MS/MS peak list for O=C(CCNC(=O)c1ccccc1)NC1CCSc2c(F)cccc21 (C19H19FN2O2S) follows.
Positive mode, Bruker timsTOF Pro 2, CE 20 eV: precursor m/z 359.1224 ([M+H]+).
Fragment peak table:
# big peaks [30-100%]
167.0331 [C9H8FS+]; 176.0712 [C10H10NO2+]
# mid-size peaks [5-30%]
105.0336 [C7H5O+]; 134.0586 [C8H8NO+]; 193.0977 [C10H13N2O2+]; 359.1220 [C19H20FN2O2S+]
# small peaks [0-5%]
169.0287
